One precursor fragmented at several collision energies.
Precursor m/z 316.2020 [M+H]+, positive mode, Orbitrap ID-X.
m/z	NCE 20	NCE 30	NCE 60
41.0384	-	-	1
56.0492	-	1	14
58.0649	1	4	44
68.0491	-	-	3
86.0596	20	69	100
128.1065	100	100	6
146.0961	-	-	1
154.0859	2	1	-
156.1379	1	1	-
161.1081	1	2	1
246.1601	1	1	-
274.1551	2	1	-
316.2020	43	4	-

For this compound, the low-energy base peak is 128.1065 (C7H14NO+) and the high-energy base peak is 86.0596 (C4H8NO+).
1. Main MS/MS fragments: 128.1065 C7H14NO+; 86.0596 C4H8NO+; 58.0649 C3H8N+; 56.0492 C3H6N+
2. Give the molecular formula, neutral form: C18H25N3O2
3. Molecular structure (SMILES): CC(C)N1CCOC(c2nc(-c3ccc(C(C)C)cc3)no2)C1
